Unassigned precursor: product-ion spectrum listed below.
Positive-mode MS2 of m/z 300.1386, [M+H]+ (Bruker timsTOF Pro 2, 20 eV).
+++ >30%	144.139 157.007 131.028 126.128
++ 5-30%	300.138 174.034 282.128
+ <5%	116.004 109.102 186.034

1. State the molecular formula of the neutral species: C13H21N3O3S
2. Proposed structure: COc1cnc(NC(=O)NCC(O)C2CCCCC2)s1
